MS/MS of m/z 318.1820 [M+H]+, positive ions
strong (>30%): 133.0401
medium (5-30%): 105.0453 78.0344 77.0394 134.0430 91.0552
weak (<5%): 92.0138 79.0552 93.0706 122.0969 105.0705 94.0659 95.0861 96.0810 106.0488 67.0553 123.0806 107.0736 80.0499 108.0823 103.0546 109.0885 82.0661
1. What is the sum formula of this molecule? C17H23N3O3
2. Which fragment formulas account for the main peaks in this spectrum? 133.0401 C7H5N2O+, 105.0453 C6H5N2+, 78.0344 C5H4N+
3. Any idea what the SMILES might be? c1(C(=O)NC2CC(OCC)C23CCOCC3)cc(C#N)[nH]c1C
4. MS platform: Bruker timsTOF Pro 2
5. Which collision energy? 60 eV
6. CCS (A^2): 182.0
